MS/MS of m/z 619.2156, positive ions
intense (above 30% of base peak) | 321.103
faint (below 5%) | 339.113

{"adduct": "[2M+Na]+", "formula": "C14H16F2N2O3", "rdbe": "7", "instrument": "Bruker timsTOF Pro 2", "collision_energy": "20 eV", "ccs": "249.2"}
